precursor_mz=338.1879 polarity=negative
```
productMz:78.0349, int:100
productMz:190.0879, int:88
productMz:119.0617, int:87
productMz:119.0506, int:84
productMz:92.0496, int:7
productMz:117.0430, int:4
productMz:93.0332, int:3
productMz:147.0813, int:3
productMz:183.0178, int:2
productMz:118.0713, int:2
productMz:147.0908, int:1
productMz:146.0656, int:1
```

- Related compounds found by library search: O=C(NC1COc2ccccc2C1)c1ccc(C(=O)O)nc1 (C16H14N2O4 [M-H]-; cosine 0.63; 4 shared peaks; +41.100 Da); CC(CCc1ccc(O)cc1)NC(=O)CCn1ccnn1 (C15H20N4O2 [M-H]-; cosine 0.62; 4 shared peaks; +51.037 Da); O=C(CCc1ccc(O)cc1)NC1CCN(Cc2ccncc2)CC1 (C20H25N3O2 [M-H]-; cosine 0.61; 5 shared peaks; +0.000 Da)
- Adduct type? [M-H]-
- Candidate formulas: C12H27ClFN7O (+0.6 ppm), C14H31Cl2N5 (-1.4 ppm), C20H25N3O2 (+1.5 ppm); 30 CHNOPSFCl formulas within 10 ppm
- Candidate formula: C20H25N3O2
- Major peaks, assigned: 190.0879 C11H12NO2-, 119.0617 C7H7N2-, 78.0349 C5H4N-
- Functional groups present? phenol, urea, benzene ring, pyridine, pyrrolidine
- Identity: N-[4-(4-hydroxyphenyl)butan-2-yl]-2-(pyridin-4-yl)pyrrolidine-1-carboxamide
- Write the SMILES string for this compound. O=C(NC(C)CCc1ccc(O)cc1)N1CCCC1c1ccncc1
- Instrument: Bruker timsTOF Pro 2
- Which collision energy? 40 eV
- Collision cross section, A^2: 179.9
